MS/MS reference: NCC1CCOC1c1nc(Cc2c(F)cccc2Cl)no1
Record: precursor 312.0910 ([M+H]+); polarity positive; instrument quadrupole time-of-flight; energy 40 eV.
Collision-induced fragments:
71.0495 8 C4H7O+
83.0486 5 C5H7O+
107.0303 2 C7H4F+
143.0064 100 C7H5ClF+
162.0592 9 C9H7FN2+
169.0093 12
197.0278 6 C9H7ClFN2+
CCS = 165.6
